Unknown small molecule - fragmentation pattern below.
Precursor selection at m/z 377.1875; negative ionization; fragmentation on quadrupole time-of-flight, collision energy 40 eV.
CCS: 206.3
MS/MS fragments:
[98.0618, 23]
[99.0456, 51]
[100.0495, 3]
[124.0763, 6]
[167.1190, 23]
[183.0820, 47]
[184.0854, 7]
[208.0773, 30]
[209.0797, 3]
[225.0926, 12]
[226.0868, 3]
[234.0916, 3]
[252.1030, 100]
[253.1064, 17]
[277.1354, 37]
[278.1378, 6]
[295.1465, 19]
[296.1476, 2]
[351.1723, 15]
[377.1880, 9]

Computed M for [M-H]-: 377.1875 + 1.0073 = 378.1948
63 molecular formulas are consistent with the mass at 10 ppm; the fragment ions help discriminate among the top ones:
C23H26N2O3 +1.1 ppm, 84%
C13H24F2N8O3 +2.2 ppm, 78%
C17H27N6O2P +3.9 ppm, 82%
C23H26N2O3 was retained as the molecular formula: +1.1 ppm, RDBE 12, best fragment agreement.
My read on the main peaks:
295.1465 C18H19N2O2-, loss of C5H6O
277.1354 C18H17N2O-, loss of C5H8O2
252.1030 C16H14NO2-, loss of C7H11NO
208.0773 C14H10NO-, loss of C9H15NO2
183.0820 C13H11O-, loss of C10H14N2O2
167.1190 C9H15N2O-, loss of C14H10O2
98.0618 C5H8NO-, loss of C18H17NO2
Fragment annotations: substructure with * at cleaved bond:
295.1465 *N1CCN(C(=O)c2cc(Cc3ccccc3)ccc2O)CC1
277.1354 *c1ccc(Cc2ccccc2)cc1C(=O)N1CCN(*)CC1
183.0820 *c1cc(Cc2ccccc2)ccc1O
167.1190 *N1CCN(C(=O)C2CC2C)CC1
Best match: O=C(c1cc(Cc2ccccc2)ccc1O)N1CCN(C(=O)C2CC2C)CC1 [C23H26N2O3]
